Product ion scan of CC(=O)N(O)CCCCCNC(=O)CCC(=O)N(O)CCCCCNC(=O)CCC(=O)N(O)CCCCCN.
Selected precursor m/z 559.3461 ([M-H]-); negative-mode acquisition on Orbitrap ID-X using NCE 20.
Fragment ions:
[
{98.0243, 6.9%}
{181.0972, 23.9%}
{199.1078, 35.7%}
{241.1186, 28.2%}
{259.1282, 6.9%}
{317.2182, 100.0%}
{441.2355, 17.2%}
{559.3455, 9.8%}
]
